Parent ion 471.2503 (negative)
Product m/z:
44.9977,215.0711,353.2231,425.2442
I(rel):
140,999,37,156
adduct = [M+HCOO]-
neutral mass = 426.2519
candidate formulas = C25H34N2O4 (+0.6 ppm), C21H41F2O2PS (-2.8 ppm), C20H43ClN2OS2 (+3.7 ppm); 36 CHNOPSFCl formulas within 5 ppm
formula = C25H34N2O4
precursor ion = C26H35N2O6-
fragments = 425.2442 C25H33N2O4-, 353.2231 C22H29N2O2-, 215.0711 C13H11O3-
rdbe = 10
groups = amide; secondary amine; benzene ring; piperidine
smiles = Cc1cc(OC(C)C(=O)NC2CC(C)(C)NC(C)(C)C2)c2c3c(c(=O)oc2c1)CCC3
instrument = Orbitrap ID-X, MSn scans merged into one pseudo-MS2
collision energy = NCE 15/20/40/60 merged
